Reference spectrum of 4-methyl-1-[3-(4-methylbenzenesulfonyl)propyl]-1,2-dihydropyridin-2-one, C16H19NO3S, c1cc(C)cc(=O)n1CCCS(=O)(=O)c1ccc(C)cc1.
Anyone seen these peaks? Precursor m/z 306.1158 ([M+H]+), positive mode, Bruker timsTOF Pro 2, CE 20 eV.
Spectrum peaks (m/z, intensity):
peak_mz      rel. int.
91.0554      3
150.0923     17
155.0169     13
197.0636     100
306.1166     98
